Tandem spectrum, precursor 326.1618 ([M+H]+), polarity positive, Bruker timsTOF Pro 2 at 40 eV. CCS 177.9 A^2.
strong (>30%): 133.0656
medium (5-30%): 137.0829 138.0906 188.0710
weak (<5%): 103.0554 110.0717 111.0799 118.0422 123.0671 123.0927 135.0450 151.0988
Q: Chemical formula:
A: C17H19N5O2
Q: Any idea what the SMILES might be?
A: COc1ccc(-c2cnc(CN3CCn4c(C)nnc4C3)o2)cc1
